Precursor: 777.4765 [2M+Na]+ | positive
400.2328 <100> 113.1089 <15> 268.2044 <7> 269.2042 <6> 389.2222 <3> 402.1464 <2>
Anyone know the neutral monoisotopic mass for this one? 377.2427
Molecular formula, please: C19H31N5O3
Product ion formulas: 400.2328 C19H31N5NaO3+; 113.1089 C6H13N2+
Structure, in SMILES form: CC(=O)NC(CC(C)C)C(=O)N1CCCN(Cc2noc(C3CC3)n2)CC1
MS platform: Bruker timsTOF Pro 2
Which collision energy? 20/40/60 eV combined
CCS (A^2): 274.3
